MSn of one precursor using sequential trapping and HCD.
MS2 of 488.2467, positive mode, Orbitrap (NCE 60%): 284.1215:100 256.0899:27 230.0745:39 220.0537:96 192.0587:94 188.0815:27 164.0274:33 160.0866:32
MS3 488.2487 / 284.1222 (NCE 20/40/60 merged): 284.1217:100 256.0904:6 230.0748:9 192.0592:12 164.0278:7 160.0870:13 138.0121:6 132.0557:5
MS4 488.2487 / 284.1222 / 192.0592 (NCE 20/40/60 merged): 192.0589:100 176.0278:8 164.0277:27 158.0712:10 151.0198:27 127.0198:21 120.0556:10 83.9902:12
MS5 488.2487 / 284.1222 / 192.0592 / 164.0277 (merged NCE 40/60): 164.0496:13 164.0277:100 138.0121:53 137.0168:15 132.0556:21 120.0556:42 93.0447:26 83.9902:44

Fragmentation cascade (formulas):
C28H34N5OS+, minus C12H16N2O gives C16H18N3S+, minus C7H8 gives C9H10N3S+, minus C2H4 gives C7H6N3S+
- What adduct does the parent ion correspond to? [M+H]+
- Neutral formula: C28H33N5OS
- Top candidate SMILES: Cc1ccc(Sc2nccnc2N2CCCC(C(=O)N3CCN(c4cccc(C)c4)CC3)C2)cc1
- Identified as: 2-{3-[4-(3-METHYLPHENYL)PIPERAZINE-1-CARBONYL]PIPERIDIN-1-YL}-3-[(4-METHYLPHENYL)SULFANYL]PYRAZINE
